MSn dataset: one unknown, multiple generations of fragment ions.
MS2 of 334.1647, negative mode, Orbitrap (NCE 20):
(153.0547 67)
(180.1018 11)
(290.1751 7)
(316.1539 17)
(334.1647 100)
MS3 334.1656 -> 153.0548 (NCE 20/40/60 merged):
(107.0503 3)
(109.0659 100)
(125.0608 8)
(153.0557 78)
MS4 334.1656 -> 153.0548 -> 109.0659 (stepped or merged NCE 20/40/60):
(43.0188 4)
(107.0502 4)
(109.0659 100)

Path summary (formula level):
C18H24NO5- -(C10H15NO2)-> C8H9O3- -(CO2)-> C7H9O-
Q: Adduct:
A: [M-H]-
Q: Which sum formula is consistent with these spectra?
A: C18H25NO5
Q: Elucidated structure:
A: CCOCCOc1cccc(NC(=O)C2CCCCC2C(=O)O)c1
